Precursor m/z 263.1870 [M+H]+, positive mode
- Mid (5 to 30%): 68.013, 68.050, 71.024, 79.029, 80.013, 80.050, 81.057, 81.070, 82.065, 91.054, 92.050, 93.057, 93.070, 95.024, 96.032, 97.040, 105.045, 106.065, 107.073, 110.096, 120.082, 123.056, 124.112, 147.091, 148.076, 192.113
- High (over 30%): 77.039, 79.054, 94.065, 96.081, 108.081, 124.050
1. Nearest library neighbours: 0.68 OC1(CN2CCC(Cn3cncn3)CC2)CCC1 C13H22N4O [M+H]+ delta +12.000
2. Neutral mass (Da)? 262.1794
3. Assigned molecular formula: C14H22N4O
4. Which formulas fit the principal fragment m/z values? 124.050 C5H6N3O+; 108.081 C7H10N+; 94.065 C6H8N+; 79.054 C6H7+; 77.039 C6H5+
5. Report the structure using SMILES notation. C1C2CCN(C)CC2CN1c1cc(OCC)ncn1
6. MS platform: Bruker timsTOF Pro 2
7. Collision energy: 60 eV
8. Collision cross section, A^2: 164.1
